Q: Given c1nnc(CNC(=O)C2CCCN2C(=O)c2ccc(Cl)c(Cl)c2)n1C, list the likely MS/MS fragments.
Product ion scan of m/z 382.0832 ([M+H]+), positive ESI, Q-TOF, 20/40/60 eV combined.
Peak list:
strong (>30%): 172.956 [C7H3Cl2O+]
medium (5-30%): 144.961 [C6H3Cl2+] 242.014 [C11H10Cl2NO+] 270.009 [C12H10Cl2NO2+] 382.083 [C16H18Cl2N5O2+]
weak (<5%): 364.072 [C16H16Cl2N5O+]
CCS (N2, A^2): 189.3
